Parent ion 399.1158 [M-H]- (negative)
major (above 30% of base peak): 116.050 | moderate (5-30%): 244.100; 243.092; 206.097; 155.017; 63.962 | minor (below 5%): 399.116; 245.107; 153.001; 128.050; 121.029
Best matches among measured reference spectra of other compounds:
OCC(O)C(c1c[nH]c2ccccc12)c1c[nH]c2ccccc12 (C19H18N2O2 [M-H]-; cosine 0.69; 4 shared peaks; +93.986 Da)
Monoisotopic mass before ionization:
400.1245
Chemical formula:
C24H20N2O2S
Ion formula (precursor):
C24H19N2O2S-
What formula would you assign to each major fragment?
244.100 C17H12N2-, 243.092 C17H11N2-, 155.017 C7H7O2S-, 116.050 C8H6N-, 63.962 O2S-
Molecular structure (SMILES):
O=S(=O)(Cc1ccccc1)N1C=Cc2ccccc2C1c1c[nH]c2ccccc12
Name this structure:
IBR2
MS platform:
Orbitrap ID-X
Collision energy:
NCE 30
